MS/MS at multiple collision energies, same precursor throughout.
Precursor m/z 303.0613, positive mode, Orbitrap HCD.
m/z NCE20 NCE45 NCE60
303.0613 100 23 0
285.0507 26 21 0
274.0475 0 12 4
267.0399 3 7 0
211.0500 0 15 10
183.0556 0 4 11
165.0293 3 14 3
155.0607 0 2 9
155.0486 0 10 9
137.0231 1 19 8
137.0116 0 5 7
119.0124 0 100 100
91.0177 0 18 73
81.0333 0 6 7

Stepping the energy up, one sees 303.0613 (C14H11N2O6+) lose its lead to 119.0124 (C7H3O2+).
- Precursor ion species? [M+H]+
- List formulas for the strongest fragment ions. 285.0507 C14H9N2O5+; 211.0500 C12H7N2O2+; 183.0556 C11H7N2O+; 165.0293 C7H5N2O3+; 137.0231 C7H5O3+; 119.0124 C7H3O2+; 91.0177 C6H3O+
- Which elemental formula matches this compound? C14H10N2O6
- Deduced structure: O=C(O)c1cc(N=Nc2ccc(O)c(C(=O)O)c2)ccc1O
- Compound: Olsalazine
